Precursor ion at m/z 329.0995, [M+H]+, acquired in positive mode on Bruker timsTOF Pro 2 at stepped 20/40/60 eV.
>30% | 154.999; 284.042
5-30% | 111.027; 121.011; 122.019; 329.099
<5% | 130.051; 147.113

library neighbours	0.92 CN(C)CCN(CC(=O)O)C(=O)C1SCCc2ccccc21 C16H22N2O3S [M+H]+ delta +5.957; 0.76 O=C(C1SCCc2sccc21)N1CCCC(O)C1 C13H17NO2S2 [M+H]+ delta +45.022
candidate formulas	C12H20ClF2N2O2P (+1.0 ppm), C14H20N2O3S2 (+2.1 ppm), C14H14F6O2 (+7.4 ppm); 74 CHNOPSFCl formulas within 10 ppm
formula	C14H20N2O3S2
fragments	284.042 C12H14NO3S2+, 154.999 C7H7S2+, 122.019 C7H6S+, 121.011 C7H5S+, 111.027 C6H7S+
groups	carboxylic acid, amide, tertiary amine, thioether, thiophene
smiles	CN(C)CCN(CC(=O)O)C(=O)C1SCCc2sccc21
